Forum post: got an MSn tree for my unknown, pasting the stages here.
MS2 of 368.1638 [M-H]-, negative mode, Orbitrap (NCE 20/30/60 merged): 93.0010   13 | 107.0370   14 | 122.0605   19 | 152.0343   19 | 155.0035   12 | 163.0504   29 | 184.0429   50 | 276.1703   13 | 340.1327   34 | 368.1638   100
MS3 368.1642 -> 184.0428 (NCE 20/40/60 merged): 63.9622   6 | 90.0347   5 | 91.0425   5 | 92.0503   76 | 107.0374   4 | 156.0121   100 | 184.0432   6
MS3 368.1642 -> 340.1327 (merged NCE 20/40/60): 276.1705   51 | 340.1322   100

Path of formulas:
C17H26N3O4S- -(C9H16N2O2)-> C8H10NO2S-
C17H26N3O4S- -(C2H4)-> C15H22N3O4S-
Question: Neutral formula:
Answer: C17H27N3O4S
Question: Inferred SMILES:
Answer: CCN1CCCC1CNC(=O)c1cc(S(=O)(=O)CC)c(N)cc1OC
Question: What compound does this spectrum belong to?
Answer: amisulpride
